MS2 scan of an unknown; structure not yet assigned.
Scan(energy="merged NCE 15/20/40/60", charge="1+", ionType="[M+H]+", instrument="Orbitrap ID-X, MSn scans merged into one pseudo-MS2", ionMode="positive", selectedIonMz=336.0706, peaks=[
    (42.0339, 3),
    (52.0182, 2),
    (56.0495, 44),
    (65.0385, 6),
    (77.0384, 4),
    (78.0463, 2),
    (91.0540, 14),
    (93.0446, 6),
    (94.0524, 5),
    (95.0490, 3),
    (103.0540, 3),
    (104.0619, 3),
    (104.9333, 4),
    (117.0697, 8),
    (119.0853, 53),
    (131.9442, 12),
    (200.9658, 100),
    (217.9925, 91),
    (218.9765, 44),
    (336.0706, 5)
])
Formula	C15H18BrN3O
Smiles	c1(C(C)NC(=O)c2nn(C)c(C)c2Br)ccc(C)cc1
